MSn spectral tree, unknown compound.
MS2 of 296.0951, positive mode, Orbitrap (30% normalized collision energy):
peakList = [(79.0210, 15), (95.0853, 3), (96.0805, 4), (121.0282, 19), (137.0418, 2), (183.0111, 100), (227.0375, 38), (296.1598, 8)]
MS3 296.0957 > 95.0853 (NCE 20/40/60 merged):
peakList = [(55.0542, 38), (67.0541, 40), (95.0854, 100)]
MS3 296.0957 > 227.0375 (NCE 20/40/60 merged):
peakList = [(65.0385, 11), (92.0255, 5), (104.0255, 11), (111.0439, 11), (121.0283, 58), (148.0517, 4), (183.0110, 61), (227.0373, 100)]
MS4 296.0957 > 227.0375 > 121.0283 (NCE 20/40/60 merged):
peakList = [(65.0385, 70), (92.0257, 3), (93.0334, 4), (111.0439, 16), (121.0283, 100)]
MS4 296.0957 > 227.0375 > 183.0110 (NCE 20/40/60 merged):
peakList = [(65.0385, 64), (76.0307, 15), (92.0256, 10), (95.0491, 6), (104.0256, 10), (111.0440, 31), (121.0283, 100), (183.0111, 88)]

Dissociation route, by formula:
C14H18NO4S+ -(C4H7N)-> C10H11O4S+ -(C3H6O2S)-> C7H5O2+
C14H18NO4S+ -(C4H7N)-> C10H11O4S+ -(C2H4O)-> C8H7O3S+
Which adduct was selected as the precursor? [M+H]+
Molecular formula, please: C14H17NO4S
What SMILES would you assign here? c1(S(C)(=O)=O)ccc(C(=O)N2CCOCC23CC3)cc1
